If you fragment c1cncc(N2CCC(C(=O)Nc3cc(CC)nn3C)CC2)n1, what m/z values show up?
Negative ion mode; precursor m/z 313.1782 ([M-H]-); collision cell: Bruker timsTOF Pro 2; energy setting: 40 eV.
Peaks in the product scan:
+++ [over 30%] at m/z 94.042,109.065,124.088.
++ [5 to 30%] at m/z 122.073,160.088,162.104,188.083,313.177.
CCS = 184.3
